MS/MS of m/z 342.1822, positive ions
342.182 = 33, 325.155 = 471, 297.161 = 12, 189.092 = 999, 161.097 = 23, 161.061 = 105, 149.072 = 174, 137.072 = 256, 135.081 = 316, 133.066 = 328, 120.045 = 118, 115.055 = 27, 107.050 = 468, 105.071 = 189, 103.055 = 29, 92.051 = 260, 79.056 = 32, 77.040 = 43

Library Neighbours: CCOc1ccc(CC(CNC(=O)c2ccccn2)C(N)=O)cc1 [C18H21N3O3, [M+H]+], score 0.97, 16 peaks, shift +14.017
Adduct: [M+H]+
Candidate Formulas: C19H23N3O3 (+2.9 ppm), C14H29FNO5P (-5.3 ppm), C15H29ClFNO4 (-5.8 ppm); 41 CHNOPSFCl formulas within 10 ppm
Formula: C19H23N3O3
Fragments: 325.155 C19H21N2O3+, 189.092 C12H13O2+, 107.050 C7H7O+
Smiles: CCOc1ccc(CC(CNC(=O)c2cccc(C)n2)C(N)=O)cc1
Instrument: Bruker timsTOF Pro 2
Collision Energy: 20/40/60 eV combined
Ccs: 179.7
